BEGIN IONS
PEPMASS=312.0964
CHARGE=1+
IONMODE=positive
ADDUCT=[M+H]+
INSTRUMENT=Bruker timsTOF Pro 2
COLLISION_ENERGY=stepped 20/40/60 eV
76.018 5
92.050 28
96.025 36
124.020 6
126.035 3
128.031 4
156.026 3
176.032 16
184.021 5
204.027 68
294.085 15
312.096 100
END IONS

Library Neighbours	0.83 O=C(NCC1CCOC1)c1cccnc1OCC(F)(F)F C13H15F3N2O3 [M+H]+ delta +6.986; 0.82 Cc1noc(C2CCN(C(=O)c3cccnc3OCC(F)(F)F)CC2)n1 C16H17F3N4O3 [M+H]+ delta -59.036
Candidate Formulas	C14H12F3N3O2 (+3.1 ppm), C12H23ClNO2PS (+5.0 ppm), C11H19ClFN3O2S (+6.7 ppm); 51 CHNOPSFCl formulas within 10 ppm
Formula	C14H12F3N3O2
Fragments	294.085 C14H11F3N3O+; 204.027 C8H5F3NO2+; 184.021 C8H4F2NO2+; 176.032 C7H5F3NO+; 156.026 C7H4F2NO+; 128.031 C6H4F2N+; 92.050 C6H6N+; 76.018 C5H2N+
Smiles	c1ccc(C(=O)Nc2cc(C)ccn2)c(OCC(F)(F)F)n1
